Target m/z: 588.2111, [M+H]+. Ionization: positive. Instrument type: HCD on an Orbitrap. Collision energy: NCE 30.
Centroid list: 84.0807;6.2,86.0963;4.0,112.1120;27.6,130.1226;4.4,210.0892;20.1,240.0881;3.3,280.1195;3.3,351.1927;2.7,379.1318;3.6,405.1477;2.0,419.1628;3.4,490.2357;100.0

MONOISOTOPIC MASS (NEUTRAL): 587.2057
Best-fit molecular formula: C26H31FN7O6P
Proposed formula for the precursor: C26H32FN7O6P+
Which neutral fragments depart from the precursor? H3O4P (phosphoric acid) to 490.2357
Which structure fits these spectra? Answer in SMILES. Fc1cccc(NC(=O)Cc2cc(Nc3ncnc4cc(OCCCN(CC)CCOP(=O)(O)O)ccc34)n[nH]2)c1
Annotated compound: Barasertib
